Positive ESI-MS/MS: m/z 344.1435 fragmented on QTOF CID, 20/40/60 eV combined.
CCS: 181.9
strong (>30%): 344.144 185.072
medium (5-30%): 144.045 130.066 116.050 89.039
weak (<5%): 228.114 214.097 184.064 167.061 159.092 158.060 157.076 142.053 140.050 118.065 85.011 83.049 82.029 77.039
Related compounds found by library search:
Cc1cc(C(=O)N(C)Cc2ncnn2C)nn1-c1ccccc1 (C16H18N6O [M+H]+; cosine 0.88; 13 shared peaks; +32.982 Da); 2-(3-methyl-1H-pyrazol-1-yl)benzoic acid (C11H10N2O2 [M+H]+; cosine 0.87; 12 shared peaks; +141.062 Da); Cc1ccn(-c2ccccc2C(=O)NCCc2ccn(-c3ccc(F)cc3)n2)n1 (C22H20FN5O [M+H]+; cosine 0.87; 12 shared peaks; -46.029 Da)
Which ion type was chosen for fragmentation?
[M+H]+
Possible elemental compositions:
C10H23ClFN7OS (+1.4 ppm), C18H21N3O2S (+2.3 ppm), C15H20ClF2N5 (-3.8 ppm), C18H18FN3O3 (+8.8 ppm), C23H21NS (-9.5 ppm); 60 CHNOPSFCl formulas within 10 ppm
Composition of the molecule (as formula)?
C18H21N3O2S
Structure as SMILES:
Cc1cc(C(=O)N2CCSC3COCCC32)nn1-c1ccccc1
